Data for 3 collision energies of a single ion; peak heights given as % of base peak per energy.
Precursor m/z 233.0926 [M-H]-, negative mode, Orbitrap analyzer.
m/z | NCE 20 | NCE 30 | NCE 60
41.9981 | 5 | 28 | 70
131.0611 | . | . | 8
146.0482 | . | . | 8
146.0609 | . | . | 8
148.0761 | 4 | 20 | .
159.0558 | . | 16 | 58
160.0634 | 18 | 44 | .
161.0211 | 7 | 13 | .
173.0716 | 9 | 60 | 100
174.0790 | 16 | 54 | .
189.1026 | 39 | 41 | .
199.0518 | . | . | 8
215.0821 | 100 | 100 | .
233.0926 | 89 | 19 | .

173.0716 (C10H9N2O-) becomes the base peak at high energy, while 215.0821 (C12H11N2O2-) holds that role at low energy.
FORMULA: C12H14N2O3
SMILES: Cc1nc2onc(C)c2c(C)c1CCC(=O)O
NAME: 3-{trimethyl-[1,2]oxazolo[5,4-b]pyridin-5-yl}propanoic acid
